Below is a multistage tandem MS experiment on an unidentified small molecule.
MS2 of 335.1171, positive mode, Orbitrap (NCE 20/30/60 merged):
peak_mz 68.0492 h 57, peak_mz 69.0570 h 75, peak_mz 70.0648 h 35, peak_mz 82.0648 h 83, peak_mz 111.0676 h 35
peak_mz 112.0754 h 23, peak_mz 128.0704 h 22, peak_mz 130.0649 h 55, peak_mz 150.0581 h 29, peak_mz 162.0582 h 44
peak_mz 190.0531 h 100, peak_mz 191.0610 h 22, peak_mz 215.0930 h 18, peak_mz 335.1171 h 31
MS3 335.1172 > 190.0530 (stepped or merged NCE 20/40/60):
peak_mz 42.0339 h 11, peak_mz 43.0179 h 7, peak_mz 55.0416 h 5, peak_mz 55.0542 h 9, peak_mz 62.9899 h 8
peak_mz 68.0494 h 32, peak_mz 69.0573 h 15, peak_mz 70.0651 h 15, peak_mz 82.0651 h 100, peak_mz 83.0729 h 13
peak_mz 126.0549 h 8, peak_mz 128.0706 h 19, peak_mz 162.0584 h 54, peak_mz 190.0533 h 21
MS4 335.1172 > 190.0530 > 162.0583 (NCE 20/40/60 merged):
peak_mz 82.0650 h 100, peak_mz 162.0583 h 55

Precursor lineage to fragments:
C15H19N4O3S+ -(C8H7N3)-> C7H12NO3S+ -(CO)-> C6H12NO2S+
{"adduct": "[M+H]+", "formula": "C15H18N4O3S", "smiles": "CS(=O)(=O)C1CCN(C(=O)Cn2cc(-c3ccccc3)nn2)C1"}
